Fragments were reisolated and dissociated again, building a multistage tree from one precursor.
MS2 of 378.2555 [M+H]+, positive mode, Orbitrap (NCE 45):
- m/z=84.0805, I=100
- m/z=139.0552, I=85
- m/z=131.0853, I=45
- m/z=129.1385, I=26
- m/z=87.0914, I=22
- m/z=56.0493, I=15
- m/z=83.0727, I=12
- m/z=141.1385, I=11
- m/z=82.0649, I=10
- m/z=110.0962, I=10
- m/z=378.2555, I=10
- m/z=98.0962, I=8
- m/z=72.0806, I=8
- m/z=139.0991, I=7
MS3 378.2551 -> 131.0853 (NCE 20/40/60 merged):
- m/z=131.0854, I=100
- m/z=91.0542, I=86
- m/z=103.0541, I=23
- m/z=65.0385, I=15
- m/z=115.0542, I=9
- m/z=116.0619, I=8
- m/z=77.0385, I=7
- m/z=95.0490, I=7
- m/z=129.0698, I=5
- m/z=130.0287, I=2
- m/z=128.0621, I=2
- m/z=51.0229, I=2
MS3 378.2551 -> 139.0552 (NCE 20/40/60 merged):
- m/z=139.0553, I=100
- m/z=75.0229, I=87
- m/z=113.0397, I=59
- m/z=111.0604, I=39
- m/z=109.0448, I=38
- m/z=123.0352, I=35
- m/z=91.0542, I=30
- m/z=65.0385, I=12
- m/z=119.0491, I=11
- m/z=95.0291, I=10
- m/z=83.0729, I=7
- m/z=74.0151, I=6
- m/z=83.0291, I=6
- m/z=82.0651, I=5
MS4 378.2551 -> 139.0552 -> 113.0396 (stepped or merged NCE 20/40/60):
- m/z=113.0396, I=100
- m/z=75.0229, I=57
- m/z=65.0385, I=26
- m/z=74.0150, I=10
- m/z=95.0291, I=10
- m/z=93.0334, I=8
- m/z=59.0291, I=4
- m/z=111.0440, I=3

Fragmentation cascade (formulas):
C21H33FN3O2+ -(C13H25N3O)-> C8H8FO+ -(C2H2)-> C6H6FO+
State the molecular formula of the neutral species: C21H32FN3O2. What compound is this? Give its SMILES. CC(Oc1cccc(F)c1)C(=O)N1CCC(N2CCN(C(C)C)CC2)CC1.
